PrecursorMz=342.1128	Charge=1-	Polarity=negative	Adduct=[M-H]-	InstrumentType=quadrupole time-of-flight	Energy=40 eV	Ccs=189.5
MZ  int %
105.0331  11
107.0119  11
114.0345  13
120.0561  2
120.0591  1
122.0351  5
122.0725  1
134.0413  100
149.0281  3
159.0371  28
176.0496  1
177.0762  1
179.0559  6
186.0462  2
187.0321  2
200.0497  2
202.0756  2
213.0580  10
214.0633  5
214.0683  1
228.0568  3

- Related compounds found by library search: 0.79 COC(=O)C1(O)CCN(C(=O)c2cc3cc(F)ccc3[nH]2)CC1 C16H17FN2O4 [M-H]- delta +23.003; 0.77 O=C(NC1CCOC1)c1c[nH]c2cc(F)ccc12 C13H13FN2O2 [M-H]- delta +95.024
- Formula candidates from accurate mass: C15H14FN7O2 (+2.3 ppm), C13H13F4N7 (+9.4 ppm), C9H18F5N3O5 (+10.0 ppm); 70 CHNOPSFCl formulas within 10 ppm
- Determine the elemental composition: C15H14FN7O2
- How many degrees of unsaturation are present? 12
- Inferred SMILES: CNC(=O)Cn1cc(NC(=O)c2cn(-c3ccc(F)cc3)nn2)cn1
